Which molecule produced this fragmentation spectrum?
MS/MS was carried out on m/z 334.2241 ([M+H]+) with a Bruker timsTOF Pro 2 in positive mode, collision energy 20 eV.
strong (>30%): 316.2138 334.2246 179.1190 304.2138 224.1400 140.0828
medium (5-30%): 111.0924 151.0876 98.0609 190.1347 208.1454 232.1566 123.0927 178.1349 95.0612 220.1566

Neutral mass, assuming [M+H]+: 334.2241 - 1.0073 = 333.2168 Da.
At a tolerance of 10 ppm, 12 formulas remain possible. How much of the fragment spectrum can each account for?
C17H27N5O2 +1.0 ppm, 100%
C14H28FN5O3 -2.4 ppm, 57%
C15H32N3O3P -3.9 ppm, 60%
C17H32FNO2S +9.1 ppm, 55%
On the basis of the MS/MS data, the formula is C17H27N5O2 (+1.0 ppm; 7 rings and double bonds).
Fragment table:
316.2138 C17H26N5O+, loss of water (H2O)
304.2138 C16H26N5O+, loss of formaldehyde (CH2O)
224.1400 C11H18N3O2+, loss of C6H10N2
179.1190 C10H15N2O+, loss of C7H13N3O
140.0828 C6H10N3O+, loss of C11H18N2O
Substructure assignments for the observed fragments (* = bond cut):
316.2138 *CCC(NCc1noc(CC(C)C)n1)C(*)c1c(C)nn(C)c1C
304.2138 *CC(NCc1noc(CC(C)C)n1)C(*)c1c(C)nn(C)c1C
224.1400 *C1OCCC1NCc1noc(CC(C)C)n1
179.1190 *C1CCOC1c1c(C)nn(C)c1C
So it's C(c1nc(CNC2CCOC2c2c(C)nn(C)c2C)no1)C(C)C, which fits C17H27N5O2.
